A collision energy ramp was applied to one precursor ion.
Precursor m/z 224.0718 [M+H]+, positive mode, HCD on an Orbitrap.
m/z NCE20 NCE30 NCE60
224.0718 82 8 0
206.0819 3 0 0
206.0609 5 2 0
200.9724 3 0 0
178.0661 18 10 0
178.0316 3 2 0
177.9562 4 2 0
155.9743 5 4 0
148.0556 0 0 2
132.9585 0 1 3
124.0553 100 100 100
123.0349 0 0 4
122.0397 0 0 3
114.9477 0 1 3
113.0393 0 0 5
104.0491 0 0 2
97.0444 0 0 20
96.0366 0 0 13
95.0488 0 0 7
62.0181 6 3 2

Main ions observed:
178.0661 C10H9FNO+, 124.0553 C7H7FN+, 97.0444 C6H6F+, 96.0366 C6H5F+
Candidate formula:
C11H10FNO3
Proposed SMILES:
O=C(O)C1CC(=O)N(c2cccc(F)c2)C1
